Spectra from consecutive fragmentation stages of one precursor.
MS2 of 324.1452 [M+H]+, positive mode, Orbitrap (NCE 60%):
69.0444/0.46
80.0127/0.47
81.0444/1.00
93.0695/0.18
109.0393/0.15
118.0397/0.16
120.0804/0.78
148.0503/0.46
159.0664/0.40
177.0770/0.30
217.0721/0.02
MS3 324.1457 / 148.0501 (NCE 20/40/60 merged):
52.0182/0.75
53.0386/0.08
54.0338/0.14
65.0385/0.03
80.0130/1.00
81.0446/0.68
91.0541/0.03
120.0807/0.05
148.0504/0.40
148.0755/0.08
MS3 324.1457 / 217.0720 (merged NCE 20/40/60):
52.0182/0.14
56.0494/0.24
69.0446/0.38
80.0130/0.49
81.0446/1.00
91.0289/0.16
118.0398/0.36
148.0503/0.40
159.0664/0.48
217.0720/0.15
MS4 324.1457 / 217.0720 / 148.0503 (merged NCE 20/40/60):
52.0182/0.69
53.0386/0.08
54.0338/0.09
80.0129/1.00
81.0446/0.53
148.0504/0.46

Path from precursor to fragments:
C17H18N5O2+, minus C10H12N2O gives C7H6N3O+
C17H18N5O2+, minus C7H9N gives C10H9N4O2+, minus C3H3NO gives C7H6N3O+
Q: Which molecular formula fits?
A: C17H17N5O2
Q: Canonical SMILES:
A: Cc1cccc(NC(=O)COc2cc(-n3cccn3)nc(C)n2)c1
